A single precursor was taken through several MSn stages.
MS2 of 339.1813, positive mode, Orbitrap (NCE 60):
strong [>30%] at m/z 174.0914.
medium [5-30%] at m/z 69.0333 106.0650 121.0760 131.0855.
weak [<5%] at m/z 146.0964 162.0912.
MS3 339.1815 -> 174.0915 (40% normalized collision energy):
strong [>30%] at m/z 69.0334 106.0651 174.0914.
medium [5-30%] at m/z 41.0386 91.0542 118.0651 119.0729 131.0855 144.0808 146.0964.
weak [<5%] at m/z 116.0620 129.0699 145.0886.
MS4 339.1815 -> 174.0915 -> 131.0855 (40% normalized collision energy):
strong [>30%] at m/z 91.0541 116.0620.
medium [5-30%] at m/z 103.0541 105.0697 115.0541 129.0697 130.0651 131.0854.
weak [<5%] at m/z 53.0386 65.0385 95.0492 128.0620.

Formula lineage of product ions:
C19H23N4O2+ -(C8H11N3O)-> C11H12NO+ -(CHNO)-> C10H11+
1. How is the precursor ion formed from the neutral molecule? [M+H]+
2. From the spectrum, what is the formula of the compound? C19H22N4O2
3. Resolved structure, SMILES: O=C(NCc1ccc(N2CCCC2=O)cc1)C1CCn2cncc2C1
